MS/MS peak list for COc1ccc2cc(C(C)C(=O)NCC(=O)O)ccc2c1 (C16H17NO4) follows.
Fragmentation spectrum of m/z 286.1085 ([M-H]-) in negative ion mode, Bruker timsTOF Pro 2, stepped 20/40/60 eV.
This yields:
mz,height
74.025,0.55
141.071,0.03
143.050,0.04
168.046,0.06
169.066,1.00
183.081,0.04
184.089,0.03
185.097,0.04
196.040,0.02
211.064,0.04
226.087,0.08
227.096,0.31
242.119,0.08
286.109,0.61
Ion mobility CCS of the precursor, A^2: 181.9
